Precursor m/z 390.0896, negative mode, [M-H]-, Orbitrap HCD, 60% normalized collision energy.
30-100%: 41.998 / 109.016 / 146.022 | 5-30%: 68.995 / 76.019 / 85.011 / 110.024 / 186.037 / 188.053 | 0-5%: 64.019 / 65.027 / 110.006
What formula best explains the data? C19H16F3N3OS
What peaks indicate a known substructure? 41.998 = cyanate
Annotated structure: Cc1sc(CCNC(=O)c2ccc(C(F)(F)F)nc2)nc1-c1ccccc1
